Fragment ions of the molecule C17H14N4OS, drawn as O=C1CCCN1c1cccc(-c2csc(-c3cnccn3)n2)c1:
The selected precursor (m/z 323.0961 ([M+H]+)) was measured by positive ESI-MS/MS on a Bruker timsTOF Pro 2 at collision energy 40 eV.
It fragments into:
MAJOR [>30%]: 323.0964 [C17H15N4OS+]	218.0639	162.0378 [C9H8NS+]
MODERATE [5-30%]: 267.0698 [C14H11N4S+]	255.0702 [C13H11N4S+]	185.0846	174.0918	167.0738
CCS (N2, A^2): 174.3
